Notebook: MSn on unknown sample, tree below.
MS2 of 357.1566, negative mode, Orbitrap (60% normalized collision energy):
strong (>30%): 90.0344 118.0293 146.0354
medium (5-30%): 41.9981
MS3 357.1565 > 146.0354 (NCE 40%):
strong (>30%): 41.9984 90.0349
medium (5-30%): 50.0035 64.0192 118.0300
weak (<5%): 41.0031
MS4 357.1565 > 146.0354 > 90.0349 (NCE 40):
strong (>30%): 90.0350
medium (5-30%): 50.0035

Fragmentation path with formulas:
C18H21N4O4- -(C11H17NO3)-> C7H4N3O- -(CN2O)-> C6H4N-
Note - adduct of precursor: [M-H]-
What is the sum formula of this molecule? C18H22N4O4
Enter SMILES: O=C(O)CCC1CCCN(C(=O)CCn2nnc3ccccc3c2=O)C1
